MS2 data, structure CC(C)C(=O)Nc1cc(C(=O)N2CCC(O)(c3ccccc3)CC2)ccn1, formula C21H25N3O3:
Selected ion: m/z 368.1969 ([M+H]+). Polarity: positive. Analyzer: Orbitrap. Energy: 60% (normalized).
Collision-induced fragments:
150.0662|1000 = C7H8N3O+ / 191.0817|272 = C10H11N2O2+ / 95.0602|179 = C5H7N2+ / 43.0541|124 = C3H7+ / 134.0348|98 = C6H4N3O+ / 94.0524|94 = C5H6N2+ / 163.0867|93 = C9H11N2O+ / 121.0396|83 = C6H5N2O+ / 71.0488|66 = C4H7O+ / 158.0964|65 = C11H12N+ / 41.0385|62 = C3H5+
